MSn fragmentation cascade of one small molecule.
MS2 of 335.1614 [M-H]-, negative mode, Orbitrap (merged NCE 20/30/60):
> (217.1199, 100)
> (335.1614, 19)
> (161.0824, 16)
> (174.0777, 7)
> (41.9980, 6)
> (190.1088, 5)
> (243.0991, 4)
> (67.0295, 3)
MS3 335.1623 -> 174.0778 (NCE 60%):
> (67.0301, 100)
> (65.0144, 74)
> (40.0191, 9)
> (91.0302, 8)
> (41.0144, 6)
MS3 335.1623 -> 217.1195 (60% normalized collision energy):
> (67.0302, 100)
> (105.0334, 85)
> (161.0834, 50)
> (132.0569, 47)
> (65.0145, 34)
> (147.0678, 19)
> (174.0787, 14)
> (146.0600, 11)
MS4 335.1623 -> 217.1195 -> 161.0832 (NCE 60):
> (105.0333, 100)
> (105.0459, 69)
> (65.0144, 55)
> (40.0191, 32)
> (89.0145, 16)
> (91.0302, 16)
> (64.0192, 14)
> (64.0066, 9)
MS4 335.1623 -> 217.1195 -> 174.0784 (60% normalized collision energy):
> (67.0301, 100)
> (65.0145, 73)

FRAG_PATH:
C18H19N6O- -(C10H11NO)-> C8H8N5-
C18H19N6O- -(C8H6O)-> C10H13N6- -(C2H4N2)-> C8H9N4-
C18H19N6O- -(C8H6O)-> C10H13N6- -(C2H5N)-> C8H8N5-
Molecular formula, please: C18H20N6O
Structural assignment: Cc1nc(NCCNC(=O)Cc2ccccc2)cc(-n2cccn2)n1
